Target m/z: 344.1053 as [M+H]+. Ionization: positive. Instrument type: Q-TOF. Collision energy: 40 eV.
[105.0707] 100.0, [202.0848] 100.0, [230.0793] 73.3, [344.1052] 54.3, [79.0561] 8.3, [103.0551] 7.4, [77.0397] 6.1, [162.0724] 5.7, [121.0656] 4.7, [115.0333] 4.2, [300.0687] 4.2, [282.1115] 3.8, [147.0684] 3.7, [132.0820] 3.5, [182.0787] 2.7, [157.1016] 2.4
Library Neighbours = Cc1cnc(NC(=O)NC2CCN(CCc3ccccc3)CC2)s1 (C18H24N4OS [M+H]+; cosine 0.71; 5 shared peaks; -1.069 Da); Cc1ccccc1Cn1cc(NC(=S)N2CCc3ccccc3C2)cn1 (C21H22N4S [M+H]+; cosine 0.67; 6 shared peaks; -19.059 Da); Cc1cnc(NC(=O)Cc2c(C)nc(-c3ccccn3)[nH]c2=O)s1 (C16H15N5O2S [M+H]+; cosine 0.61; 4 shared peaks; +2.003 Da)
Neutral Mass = 343.0966
Candidate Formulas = C20H13F4N (-1.1 ppm), C15H16F3N3OS (+4.1 ppm), C14H18ClF4NO2 (+5.3 ppm); 80 CHNOPSFCl formulas within 10 ppm
Formula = C15H16F3N3OS
Fragments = 230.0793 C11H11F3NO+, 202.0848 C10H11F3N+, 147.0684 C9H9NO+
Smiles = CCc1nnsc1C(=O)N(CC(F)(F)F)c1cccc(C)c1C
